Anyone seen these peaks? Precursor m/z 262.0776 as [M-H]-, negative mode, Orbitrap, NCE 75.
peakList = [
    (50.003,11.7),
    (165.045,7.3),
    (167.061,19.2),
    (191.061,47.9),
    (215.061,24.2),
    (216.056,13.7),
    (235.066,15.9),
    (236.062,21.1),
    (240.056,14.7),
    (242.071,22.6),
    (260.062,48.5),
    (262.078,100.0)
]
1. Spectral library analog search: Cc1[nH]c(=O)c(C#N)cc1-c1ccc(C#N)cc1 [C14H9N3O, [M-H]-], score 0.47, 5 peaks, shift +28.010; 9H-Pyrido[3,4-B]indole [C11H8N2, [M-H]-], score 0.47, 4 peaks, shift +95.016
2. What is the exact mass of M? 263.0859
3. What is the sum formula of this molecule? C16H10FN3
4. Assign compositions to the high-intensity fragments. 242.071 C16H8N3-, 167.061 C11H7N2-, 165.045 C11H5N2-
5. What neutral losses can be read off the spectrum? FH (hydrogen fluoride) to 242.071
6. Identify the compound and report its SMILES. Fc1ccc(-c2ccc3c(c2)[nH]c2ccncc23)cn1
